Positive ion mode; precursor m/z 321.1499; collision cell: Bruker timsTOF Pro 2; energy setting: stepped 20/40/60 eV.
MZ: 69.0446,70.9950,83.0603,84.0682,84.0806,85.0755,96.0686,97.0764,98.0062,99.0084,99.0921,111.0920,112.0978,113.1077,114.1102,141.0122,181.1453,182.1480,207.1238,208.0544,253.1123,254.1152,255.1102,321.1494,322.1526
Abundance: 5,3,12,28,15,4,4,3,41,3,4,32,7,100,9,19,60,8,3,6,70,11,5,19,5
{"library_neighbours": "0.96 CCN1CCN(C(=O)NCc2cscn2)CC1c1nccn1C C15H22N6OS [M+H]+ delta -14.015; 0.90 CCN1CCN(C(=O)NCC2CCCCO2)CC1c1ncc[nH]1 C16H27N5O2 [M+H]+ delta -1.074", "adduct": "[M+H]+", "formula": "C14H20N6OS", "fragments": "253.1123 C11H17N4OS+; 181.1453 C9H17N4+; 141.0122 C5H5N2OS+; 113.1077 C6H13N2+; 111.0920 C6H11N2+; 98.0062 C4H4NS+; 84.0806 C5H10N+; 84.0682 C4H8N2+", "smiles": "CCN1CCN(C(=O)NCc2cscn2)CC1c1ncc[nH]1"}
